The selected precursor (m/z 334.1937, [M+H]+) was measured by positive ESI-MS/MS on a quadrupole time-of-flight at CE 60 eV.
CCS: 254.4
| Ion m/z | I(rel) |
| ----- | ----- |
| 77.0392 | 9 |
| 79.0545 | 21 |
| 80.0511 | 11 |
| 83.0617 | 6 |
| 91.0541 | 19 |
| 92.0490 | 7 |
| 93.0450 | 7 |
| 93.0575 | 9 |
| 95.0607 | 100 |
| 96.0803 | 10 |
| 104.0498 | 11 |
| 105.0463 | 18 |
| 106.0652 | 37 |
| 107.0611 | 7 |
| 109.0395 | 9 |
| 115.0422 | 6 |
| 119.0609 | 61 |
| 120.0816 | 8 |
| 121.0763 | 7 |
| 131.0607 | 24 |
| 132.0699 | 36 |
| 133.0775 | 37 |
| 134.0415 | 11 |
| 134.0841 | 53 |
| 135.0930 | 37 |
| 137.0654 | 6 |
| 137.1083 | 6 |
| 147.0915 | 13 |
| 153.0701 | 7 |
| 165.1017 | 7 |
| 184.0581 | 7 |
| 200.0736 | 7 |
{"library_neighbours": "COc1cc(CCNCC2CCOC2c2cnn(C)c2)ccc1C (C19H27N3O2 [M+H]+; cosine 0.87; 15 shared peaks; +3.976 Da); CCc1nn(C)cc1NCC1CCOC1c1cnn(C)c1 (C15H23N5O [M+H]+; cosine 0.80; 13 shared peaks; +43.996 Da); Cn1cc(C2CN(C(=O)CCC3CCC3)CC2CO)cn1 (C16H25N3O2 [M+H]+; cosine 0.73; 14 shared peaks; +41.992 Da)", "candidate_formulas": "C15H25F2N3O3 (+0.1 ppm), C18H24FN3O2 (+3.5 ppm), C15H25F6N (-8.1 ppm); 27 CHNOPSFCl formulas within 10 ppm", "formula": "C18H24FN3O2", "precursor_ion": "C18H25FN3O2+", "fragments": "147.0915 C9H11N2+, 134.0841 C8H10N2+, 131.0607 C8H7N2+, 119.0609 C7H7N2+, 106.0652 C7H8N+, 95.0607 C5H7N2+, 91.0541 C7H7+, 79.0545 C6H7+", "smiles": "c1cc(OC)c(F)cc1CCNCC1CCOC1c1cnn(C)c1"}
